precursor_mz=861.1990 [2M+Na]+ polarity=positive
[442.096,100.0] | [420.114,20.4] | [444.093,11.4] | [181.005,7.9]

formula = C21H17N5O3S
smiles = O=c1c2ccccc2c(-c2nnc(SC3CCNC3=O)o2)nn1Cc1ccccc1
instrument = Bruker timsTOF Pro 2
collision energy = 20/40/60 eV combined
ccs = 272.1
